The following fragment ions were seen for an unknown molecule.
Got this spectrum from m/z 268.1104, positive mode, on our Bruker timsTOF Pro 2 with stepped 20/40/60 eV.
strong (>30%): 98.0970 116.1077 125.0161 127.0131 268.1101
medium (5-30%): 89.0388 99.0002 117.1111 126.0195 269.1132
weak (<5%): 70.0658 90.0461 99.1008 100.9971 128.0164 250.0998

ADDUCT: [M+H]+
FORMULA: C14H18ClNO2
SMILES: O=C(Cc1ccc(Cl)cc1)N1CCCC(CO)C1
